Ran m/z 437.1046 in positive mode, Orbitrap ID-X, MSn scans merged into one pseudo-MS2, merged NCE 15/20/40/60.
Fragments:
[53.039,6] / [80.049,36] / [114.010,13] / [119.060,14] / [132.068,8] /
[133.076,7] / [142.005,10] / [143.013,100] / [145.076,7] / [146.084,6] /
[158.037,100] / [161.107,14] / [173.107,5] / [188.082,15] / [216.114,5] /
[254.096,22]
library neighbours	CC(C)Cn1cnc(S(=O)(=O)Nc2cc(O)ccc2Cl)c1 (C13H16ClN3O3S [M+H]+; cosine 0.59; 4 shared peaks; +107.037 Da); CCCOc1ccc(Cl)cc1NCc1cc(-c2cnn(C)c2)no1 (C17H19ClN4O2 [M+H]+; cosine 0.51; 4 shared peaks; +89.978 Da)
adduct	[M+H]+
candidate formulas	C19H21ClN4O4S (+0.3 ppm), C17H23ClF2N4OS2 (+0.8 ppm), C16H18F6O7 (+3.8 ppm), C18H24ClF2N2O2PS (+4.7 ppm); 154 CHNOPSFCl formulas within 5 ppm
formula	C19H21ClN4O4S
groups	methoxy, aniline nitrogen, sulfonamide, urea, benzene ring, aryl chloride
smiles	N1(C2CC2)c2ccccc2N(CCNC(=O)Nc2cc(Cl)ccc2OC)S1(=O)=O
